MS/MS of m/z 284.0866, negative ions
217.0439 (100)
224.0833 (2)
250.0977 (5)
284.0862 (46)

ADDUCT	[M-H]-
NEUTRAL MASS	285.0936
FORMULA	C15H15N3OS
FRAGMENTS	217.0439 C11H9N2OS-
SMILES	O=c1nc(SCCCC#N)[nH]c(-c2ccccc2)c1C
NAME	4-[(5-methyl-4-oxo-6-phenyl-1,4-dihydropyrimidin-2-yl)sulfanyl]butanenitrile
INSTRUMENT	Bruker timsTOF Pro 2
COLLISION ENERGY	stepped 20/40/60 eV
CCS	171.5
